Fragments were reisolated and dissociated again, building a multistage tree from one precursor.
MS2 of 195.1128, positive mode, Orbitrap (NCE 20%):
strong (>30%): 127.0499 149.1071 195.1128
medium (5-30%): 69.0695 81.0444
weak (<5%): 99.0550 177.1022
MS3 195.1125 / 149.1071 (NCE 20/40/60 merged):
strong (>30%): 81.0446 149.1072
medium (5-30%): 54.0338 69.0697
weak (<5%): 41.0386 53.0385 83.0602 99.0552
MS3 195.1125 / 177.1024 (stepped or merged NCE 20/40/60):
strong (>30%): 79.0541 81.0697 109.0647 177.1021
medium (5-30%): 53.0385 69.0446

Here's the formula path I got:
C10H15N2O2+, minus CH2O2 gives C9H13N2+
C10H15N2O2+, minus H2O gives C10H13N2O+
Adduct	[M+H]+
Formula	C10H14N2O2
Smiles	O=C(O)Cc1ccn(C2CCCC2)n1
